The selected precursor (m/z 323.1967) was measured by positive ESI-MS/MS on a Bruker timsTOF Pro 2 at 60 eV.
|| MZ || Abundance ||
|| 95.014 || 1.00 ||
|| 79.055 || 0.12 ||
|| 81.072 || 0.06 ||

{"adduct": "[M+H]+", "neutral_mass": "322.1893", "candidate_formulas": "C17H26N2O4 (+0.5 ppm), C17H29ClF2O (+6.0 ppm), C17H26F4O (-7.9 ppm), C20H28ClF (+9.5 ppm); 24 CHNOPSFCl formulas within 10 ppm", "formula": "C17H26N2O4", "groups": "amide; furan", "smiles": "CCOC1CC(NC(=O)CCCNC(=O)c2ccco2)C1(C)C"}
